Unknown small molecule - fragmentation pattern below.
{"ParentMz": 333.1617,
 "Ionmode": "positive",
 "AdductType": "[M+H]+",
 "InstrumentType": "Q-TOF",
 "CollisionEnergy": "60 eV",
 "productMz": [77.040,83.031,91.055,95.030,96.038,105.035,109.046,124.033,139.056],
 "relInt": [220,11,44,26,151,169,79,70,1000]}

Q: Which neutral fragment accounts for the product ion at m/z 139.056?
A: C10H14N2O2
Q: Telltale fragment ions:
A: 109.046 = fluorobenzyl
Q: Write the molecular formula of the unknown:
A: C18H21FN2O3
Q: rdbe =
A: 9
Q: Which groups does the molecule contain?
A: amide, methoxy, tertiary amine, benzene ring, piperazine, furan, aryl fluoride
Q: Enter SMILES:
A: COc1ccc(CN2CCN(C(=O)c3occc3C)CC2)cc1F
